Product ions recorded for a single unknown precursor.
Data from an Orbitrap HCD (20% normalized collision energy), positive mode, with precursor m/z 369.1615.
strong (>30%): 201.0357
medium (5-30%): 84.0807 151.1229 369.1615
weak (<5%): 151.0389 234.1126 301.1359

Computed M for [M+H]+: 369.1615 - 1.0073 = 368.1542
formula_candidates=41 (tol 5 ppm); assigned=C18H22F2N2O4; error=-1.5 ppm; rdbe=8
Top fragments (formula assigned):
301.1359 C14H19F2N2O3+, loss of C4H4O
201.0357 C9H7F2O3+, loss of C9H16N2O
151.1229 C9H15N2+, loss of C9H8F2O4
84.0807 C5H10N+, loss of C13H13F2NO4; tetrahydropyridinium (piperidine type)
Substructure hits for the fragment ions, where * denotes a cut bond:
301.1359 *NC1CCN(C(=O)c2ccc(OC)c(OC(F)F)c2)CC1
201.0357 *C(=O)c1ccc(OC)c(OC(F)F)c1
84.0807 *C1CCN(*)CC1
Our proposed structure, COc1ccc(C(=O)N2CCC(NC(=O)C3CC3)CC2)cc1OC(F)F, matches the formula C18H22F2N2O4.
